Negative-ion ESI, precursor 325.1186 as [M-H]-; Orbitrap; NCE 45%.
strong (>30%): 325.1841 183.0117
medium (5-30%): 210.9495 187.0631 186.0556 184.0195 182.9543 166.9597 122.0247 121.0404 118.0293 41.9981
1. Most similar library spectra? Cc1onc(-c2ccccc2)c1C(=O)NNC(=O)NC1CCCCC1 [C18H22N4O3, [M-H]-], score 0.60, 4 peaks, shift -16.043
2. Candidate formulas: C12H19N6O3P (+0.8 ppm), C16H20F2N2OS (-1.7 ppm), C18H18N2O4 (-2.4 ppm), C18H24ClFS (-3.8 ppm); 28 CHNOPSFCl formulas within 5 ppm
3. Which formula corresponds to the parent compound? C18H18N2O4
4. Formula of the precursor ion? C18H17N2O4-
